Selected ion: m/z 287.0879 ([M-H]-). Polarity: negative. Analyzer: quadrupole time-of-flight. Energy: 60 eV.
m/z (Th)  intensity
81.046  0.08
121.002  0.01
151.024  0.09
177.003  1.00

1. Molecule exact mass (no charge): 288.0946
2. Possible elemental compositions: C10H11F3N6O (+1.8 ppm), C10H19F2O5P (+4.7 ppm), C8H17FN2O8 (-6.0 ppm), C15H16N2O2S (+6.7 ppm), C20H16S (-7.3 ppm); 44 CHNOPSFCl formulas within 10 ppm
3. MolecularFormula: C10H11F3N6O
4. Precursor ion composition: C10H10F3N6O-
5. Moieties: amide, pyrazole, trifluoromethyl
6. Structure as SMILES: CCn1nc(C)cc1C(=O)Nc1nnc(C(F)(F)F)[nH]1
